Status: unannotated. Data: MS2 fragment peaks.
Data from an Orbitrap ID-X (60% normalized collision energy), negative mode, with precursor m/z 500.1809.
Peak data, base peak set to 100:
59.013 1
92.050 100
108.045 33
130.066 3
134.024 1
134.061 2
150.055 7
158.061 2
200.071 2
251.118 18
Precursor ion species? [M+HCOO]-. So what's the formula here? C27H25N3O4. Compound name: 1-(4-acetyl-3,4-dihydro-2H-1,4-benzoxazine-2-carbonyl)-N-phenyl-1,2,3,4-tetrahydroquinoline-2-carboxamide. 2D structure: CC(=O)N1CC(C(=O)N2c3ccccc3CCC2C(=O)Nc2ccccc2)Oc2ccccc21.
